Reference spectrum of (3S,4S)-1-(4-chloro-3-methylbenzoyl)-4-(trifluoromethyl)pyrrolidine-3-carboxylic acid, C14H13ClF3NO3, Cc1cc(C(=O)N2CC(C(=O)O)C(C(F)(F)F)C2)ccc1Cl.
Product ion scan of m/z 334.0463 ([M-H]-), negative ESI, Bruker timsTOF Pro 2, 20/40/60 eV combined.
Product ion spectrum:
strong (>30%): 334.047 [C14H12ClF3NO3-] 150.012 [C8H5ClN-] 230.038 [C13H9ClNO-] 119.032 [C5H5F2O-] 168.022 [C8H7ClNO-]
medium (5-30%): 250.045 202.044 314.040 [C14H11ClF2NO3-] 290.057 [C13H12ClF3NO-] 270.051 180.022 [C9H7ClNO-] 122.025 [C6H4NO2-]
weak (<5%): 113.005 [C5H2FO2-] 133.011 [C5H3F2O2-]
